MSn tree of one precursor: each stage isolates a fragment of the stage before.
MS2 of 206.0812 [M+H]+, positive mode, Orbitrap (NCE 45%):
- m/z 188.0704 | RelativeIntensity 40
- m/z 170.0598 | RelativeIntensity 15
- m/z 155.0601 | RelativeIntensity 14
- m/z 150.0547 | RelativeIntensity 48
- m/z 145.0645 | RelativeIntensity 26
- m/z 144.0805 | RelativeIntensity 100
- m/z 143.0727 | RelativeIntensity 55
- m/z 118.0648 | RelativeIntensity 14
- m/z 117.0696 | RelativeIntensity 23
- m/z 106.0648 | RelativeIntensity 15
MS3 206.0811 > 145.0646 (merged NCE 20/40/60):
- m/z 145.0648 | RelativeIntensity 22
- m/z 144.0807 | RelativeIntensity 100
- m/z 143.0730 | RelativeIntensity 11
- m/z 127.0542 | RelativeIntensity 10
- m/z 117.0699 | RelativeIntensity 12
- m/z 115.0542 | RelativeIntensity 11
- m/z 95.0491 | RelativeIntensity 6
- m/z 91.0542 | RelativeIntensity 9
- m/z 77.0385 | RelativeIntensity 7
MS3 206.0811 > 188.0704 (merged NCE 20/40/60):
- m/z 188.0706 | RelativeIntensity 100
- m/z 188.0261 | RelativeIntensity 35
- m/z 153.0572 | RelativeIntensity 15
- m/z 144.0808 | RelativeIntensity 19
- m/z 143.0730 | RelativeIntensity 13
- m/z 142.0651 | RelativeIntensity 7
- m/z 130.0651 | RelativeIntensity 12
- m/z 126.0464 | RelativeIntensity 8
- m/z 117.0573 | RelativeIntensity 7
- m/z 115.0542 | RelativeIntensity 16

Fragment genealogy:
C11H12NO3+ -(CH3NO2)-> C10H9O+
C11H12NO3+ -(H2O)-> C11H10NO2+
formula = C11H11NO3
smiles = O=C1CCCc2cc(C(=O)O)ccc2N1
